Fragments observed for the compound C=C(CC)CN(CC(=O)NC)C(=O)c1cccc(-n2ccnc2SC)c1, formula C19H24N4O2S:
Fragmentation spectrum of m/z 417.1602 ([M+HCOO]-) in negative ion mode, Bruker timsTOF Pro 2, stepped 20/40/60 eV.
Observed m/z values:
mass/charge,Relative,ion
181.0986,100,C9H13N2O2-
371.1534,33,C19H23N4O2S-
314.1334,28,C17H20N3OS-
112.0270,23,C4H4N2O2-
113.0174,18,C4H5N2S-
139.0877,11,C7H11N2O-
189.0495,11,C10H9N2S-
97.9935,9,
124.0756,4,C7H10NO-
Collision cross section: 201.3
